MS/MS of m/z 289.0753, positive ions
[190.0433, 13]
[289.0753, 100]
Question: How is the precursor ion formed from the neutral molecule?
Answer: [M+H]+
Question: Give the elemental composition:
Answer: C13H12N4O2S
Question: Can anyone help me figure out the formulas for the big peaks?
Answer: 190.0433 C9H8N3S+
Question: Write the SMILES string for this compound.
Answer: O=C1CCC(=O)N1Cc1csc(Nc2ccccn2)n1
Question: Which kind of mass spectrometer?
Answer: Orbitrap ID-X
Question: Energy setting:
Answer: NCE 20
